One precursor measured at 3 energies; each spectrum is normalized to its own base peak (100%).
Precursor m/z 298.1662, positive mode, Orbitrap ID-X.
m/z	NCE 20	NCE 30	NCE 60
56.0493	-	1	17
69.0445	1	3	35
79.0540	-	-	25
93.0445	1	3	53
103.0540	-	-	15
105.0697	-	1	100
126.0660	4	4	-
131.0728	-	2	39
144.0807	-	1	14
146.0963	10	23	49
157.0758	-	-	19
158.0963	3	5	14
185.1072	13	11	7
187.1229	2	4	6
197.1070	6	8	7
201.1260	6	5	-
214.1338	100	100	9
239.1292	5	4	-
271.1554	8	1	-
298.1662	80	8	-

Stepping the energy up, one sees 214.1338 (C13H16N3+) lose its lead to 105.0697 (C8H9+).
{"adduct": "[M+H]+", "fragments": "214.1338 C13H16N3+; 185.1072 C12H13N2+; 105.0697 C8H9+; 103.0540 C8H7+; 93.0445 C5H5N2+; 69.0445 C3H5N2+", "formula": "C16H19N5O", "smiles": "Cc1ccc(C)c(-n2ncc(NCc3noc(C)n3)c2C)c1"}
